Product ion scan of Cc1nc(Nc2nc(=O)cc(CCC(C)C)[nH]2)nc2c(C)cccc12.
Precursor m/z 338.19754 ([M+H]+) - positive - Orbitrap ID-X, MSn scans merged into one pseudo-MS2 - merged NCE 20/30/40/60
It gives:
58.06484	52
89.03844	71
93.05713	42
103.05408	89
108.08056	289
116.04936	118
130.06499	160
140.10682	73
142.05243	107
157.07588	403
160.08676	98
174.10254	335
175.08654	270
199.09772	747
200.08174	39
338.19728	999
